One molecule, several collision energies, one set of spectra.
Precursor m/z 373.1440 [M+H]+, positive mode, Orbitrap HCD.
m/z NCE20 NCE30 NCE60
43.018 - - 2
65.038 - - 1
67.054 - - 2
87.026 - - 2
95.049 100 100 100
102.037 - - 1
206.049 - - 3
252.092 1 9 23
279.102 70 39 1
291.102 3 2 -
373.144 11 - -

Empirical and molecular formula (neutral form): C17H20N6O2S. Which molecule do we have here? 1-METHYL-N-[(5-METHYLFURAN-2-YL)METHYL]-4-(THIOMORPHOLIN-4-YL)-1H-PYRAZOLO[3,4-D]PYRIMIDINE-6-CARBOXAMIDE. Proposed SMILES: Cc1ccc(CNC(=O)c2nc(N3CCSCC3)c3cnn(C)c3n2)o1.
